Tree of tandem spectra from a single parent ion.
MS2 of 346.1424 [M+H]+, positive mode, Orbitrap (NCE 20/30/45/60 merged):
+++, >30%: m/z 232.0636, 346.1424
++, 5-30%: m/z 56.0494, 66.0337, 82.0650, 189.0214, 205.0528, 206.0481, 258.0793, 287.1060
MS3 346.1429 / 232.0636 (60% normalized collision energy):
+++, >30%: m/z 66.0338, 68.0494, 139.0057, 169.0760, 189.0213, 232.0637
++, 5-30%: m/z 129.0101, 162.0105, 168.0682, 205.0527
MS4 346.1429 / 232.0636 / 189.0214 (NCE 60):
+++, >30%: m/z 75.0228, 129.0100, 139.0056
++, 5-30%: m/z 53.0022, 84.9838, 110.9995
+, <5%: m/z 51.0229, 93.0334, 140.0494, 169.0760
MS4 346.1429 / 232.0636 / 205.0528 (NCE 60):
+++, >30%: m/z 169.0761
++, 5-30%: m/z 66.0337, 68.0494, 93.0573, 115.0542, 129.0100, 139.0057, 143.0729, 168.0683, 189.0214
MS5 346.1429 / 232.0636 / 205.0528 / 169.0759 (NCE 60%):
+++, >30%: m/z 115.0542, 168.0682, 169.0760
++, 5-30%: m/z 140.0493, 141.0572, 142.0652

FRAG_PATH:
C17H21ClN5O+, minus C5H10N2O gives C12H11ClN3+, minus C2H5N gives C10H6ClN2+
C17H21ClN5O+, minus C5H10N2O gives C12H11ClN3+, minus CHN gives C11H10ClN2+, minus ClH gives C11H9N2+
1. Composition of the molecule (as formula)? C17H20ClN5O
2. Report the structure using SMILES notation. c1cccc(-c2ccc(N3CCN(CC(=O)NC)CC3)nn2)c1Cl
